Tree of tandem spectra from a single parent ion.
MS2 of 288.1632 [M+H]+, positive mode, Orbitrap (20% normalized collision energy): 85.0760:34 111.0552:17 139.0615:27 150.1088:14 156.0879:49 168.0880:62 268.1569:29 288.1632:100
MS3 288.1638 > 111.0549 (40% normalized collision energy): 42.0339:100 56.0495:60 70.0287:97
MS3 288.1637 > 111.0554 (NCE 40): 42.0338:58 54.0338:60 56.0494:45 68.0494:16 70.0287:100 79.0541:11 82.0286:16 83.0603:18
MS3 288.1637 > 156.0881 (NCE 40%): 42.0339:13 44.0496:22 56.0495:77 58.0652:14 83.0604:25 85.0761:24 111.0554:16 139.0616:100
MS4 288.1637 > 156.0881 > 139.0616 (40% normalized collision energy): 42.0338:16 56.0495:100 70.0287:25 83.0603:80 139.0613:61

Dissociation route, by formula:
C12H20F2N5O+ -(C7H13F2N3)-> C5H7N2O+
C12H20F2N5O+ -(C7H13F2N3)-> C5H7N2O+
C12H20F2N5O+ -(C7H10F2)-> C5H10N5O+ -(H3N)-> C5H7N4O+
Q: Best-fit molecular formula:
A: C12H19F2N5O
Q: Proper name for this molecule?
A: 1-[(2,2-difluorocyclohexyl)methyl]-3-(1,5-dimethyl-1H-1,2,3-triazol-4-yl)urea
Q: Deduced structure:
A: C(=O)(NCC1CCCCC1(F)F)Nc1nnn(C)c1C
